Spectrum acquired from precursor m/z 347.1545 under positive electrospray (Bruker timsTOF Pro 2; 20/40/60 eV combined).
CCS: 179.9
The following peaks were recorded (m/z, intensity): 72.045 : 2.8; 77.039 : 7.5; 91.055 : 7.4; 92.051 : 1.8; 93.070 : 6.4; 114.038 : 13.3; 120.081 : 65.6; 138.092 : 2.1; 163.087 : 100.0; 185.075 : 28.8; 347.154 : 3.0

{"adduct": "[M+H]+", "formula": "C17H22N4O2S", "smiles": "CCc1ccnc(CNC(=O)N2CCOC(c3nc(C)cs3)C2)c1"}
